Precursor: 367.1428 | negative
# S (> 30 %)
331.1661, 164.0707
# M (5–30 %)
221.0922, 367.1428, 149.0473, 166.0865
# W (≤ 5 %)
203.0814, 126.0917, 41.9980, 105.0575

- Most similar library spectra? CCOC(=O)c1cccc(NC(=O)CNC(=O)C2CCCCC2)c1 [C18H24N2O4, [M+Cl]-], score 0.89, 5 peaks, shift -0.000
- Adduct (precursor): [M+Cl]-
- Candidate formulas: C16H26F2N2OS (0.0 ppm), C18H24N2O4 (-0.6 ppm), C11H21F5N6 (-4.2 ppm); 20 CHNOPSFCl formulas within 5 ppm
- Deduce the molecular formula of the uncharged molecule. C18H24N2O4
- Which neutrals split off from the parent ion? ClH (hydrogen chloride) to 331.1661
- Write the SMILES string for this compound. COC(=O)c1ccc(NC(=O)CNC(=O)C2CCCCC2)c(C)c1
- MS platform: Orbitrap ID-X
- CE: NCE 15/20/60 merged
